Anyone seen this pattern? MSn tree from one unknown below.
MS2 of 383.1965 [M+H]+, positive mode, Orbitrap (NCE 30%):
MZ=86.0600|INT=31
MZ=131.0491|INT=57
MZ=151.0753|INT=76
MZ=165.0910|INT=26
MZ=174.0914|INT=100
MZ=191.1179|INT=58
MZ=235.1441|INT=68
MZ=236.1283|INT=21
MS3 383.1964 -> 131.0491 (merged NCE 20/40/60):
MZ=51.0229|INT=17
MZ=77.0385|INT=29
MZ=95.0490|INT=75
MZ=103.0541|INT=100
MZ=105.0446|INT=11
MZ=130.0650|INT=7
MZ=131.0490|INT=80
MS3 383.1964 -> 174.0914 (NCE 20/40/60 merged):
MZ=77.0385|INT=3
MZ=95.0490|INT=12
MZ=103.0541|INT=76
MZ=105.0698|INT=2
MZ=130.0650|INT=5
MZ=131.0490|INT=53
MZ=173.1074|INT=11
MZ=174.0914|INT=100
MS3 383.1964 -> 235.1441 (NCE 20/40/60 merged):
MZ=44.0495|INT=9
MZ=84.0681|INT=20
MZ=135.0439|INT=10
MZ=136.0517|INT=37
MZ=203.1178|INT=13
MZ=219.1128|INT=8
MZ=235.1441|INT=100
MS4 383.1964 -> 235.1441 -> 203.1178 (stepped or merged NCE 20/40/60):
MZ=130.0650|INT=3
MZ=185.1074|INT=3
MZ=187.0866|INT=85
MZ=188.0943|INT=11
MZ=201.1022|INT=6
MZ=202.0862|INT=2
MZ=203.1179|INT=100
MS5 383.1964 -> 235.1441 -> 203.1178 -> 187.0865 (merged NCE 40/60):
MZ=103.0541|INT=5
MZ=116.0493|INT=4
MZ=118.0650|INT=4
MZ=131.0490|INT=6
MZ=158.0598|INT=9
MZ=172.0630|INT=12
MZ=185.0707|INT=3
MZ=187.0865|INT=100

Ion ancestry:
C22H27N2O4+ -(C13H20N2O3)-> C9H7O+
C22H27N2O4+ -(C11H15NO3)-> C11H12NO+
C22H27N2O4+ -(C9H8O2)-> C13H19N2O2+ -(CH4O)-> C12H15N2O+ -(CH4)-> C11H11N2O+
FORMULA	C22H26N2O4
SMILES	COc1cccc(CCC(=O)N2CCNC(=O)CC2c2ccccc2)c1OC
